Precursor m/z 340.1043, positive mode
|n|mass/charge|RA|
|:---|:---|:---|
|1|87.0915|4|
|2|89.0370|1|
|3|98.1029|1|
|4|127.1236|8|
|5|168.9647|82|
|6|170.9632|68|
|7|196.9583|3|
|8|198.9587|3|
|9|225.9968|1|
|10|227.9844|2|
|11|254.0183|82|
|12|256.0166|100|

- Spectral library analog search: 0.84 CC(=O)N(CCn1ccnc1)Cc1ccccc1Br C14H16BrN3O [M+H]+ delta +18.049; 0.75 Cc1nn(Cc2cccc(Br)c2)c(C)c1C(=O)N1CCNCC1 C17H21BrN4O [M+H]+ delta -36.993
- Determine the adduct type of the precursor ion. [M+H]+
- MONOISOTOPIC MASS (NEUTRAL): 339.0946
- State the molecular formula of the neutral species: C15H22BrN3O
- Formula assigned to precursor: C15H23BrN3O+
- Write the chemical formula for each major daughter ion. 254.0183 C11H13BrNO+; 196.9583 C8H6BrO+; 168.9647 C7H6Br+; 127.1236 C7H15N2+; 87.0915 C4H11N2+
- Which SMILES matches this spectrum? O=C(Cc1ccccc1Br)NCCCN1CCNCC1
- MS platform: Bruker timsTOF Pro 2
- CE: 40 eV
- Collision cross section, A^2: 166.9
